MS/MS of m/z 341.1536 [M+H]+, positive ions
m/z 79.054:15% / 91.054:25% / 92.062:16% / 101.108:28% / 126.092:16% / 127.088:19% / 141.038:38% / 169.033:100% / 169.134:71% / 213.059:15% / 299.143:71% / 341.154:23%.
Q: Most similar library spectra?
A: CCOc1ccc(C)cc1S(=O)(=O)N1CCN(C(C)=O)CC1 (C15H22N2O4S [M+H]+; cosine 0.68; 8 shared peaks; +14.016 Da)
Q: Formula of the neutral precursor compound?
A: C16H24N2O4S
Q: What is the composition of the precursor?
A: C16H25N2O4S+
Q: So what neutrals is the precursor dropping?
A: C2H2O (ketene) to 299.143
Q: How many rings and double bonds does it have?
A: 6
Q: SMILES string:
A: CCOc1cc(C)c(C)cc1S(=O)(=O)N1CCN(C(C)=O)CC1
Q: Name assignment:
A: 1-[4-(2-ethoxy-4,5-dimethylbenzenesulfonyl)piperazin-1-yl]ethan-1-one
Q: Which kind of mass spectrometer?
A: Bruker timsTOF Pro 2
Q: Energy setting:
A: 20/40/60 eV combined
Q: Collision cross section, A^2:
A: 179.8
